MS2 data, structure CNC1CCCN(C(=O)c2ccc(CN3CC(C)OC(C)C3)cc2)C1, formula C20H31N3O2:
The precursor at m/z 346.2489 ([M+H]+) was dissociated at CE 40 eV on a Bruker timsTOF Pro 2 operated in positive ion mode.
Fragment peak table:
84.0813 22
91.0549 11
105.0343 37
112.0766 7
119.0495 8
126.0920 8
146.0604 6
146.0960 5
148.0747 5
172.1128 5
174.0912 8
175.0985 5
204.1377 15
214.1225 5
232.1340 100
315.2074 6
